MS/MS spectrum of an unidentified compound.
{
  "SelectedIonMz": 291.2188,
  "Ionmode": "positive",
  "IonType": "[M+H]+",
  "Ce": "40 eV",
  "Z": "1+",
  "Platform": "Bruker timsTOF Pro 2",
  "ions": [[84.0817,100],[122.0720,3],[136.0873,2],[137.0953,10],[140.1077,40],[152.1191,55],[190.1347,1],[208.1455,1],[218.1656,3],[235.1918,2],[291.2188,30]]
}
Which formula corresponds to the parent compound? C16H26N4O
Output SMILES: CCC(=O)N1CCCC(Nc2ccnc(C(C)(C)C)n2)C1
